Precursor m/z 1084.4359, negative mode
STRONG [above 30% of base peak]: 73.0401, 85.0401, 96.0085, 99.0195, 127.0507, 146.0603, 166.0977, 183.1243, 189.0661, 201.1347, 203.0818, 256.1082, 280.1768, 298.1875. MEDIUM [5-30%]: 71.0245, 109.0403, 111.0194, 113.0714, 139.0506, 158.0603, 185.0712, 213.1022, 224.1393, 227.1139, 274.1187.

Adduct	[M+HCOO]-
Formula	C46H65N13O11S2
Fragments	201.1347 C8H17N4O2-, 99.0195 C3H3N2O2-, 85.0401 C3H5N2O-
Class	Amino acids, peptides, and analogues
Name	Felypressin
Smiles	NCCCCC(NC(=O)C1CCCN1C(=O)C1CSSCC(N)C(=O)NC(Cc2ccccc2)C(=O)NC(Cc2ccccc2)C(=O)NC(CCC(N)=O)C(=O)NC(CC(N)=O)C(=O)N1)C(=O)NCC(N)=O
Instrument	Orbitrap ID-X
Collision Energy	NCE 60
